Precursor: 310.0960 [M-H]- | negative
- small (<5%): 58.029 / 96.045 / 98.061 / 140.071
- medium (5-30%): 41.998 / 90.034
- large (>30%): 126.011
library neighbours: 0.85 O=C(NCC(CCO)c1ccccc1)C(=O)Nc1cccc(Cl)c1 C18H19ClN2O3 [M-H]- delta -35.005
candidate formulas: C14H18ClN3O3 (-1.3 ppm), C9H19Cl2N7O (+1.5 ppm), C7H17F4N5O2S (-2.0 ppm), C8H18F4N3O3P (+3.5 ppm), C11H19ClFN3O4 (-4.9 ppm); 19 CHNOPSFCl formulas within 5 ppm
formula: C14H18ClN3O3
precursor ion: C14H17ClN3O3-
diagnostic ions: 41.998 = cyanate
rdbe: 7
groups: amide, alcohol, tertiary amine, benzene ring, piperidine, aryl chloride
smiles: NC(=O)C1(O)CCCN(CC(=O)Nc2ccccc2Cl)C1
instrument: Orbitrap ID-X
collision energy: 60% (normalized)
